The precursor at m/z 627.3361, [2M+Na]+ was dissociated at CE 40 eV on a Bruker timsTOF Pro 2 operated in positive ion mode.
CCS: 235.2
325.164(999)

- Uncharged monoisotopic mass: 302.1743
- Which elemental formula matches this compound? C16H22N4O2
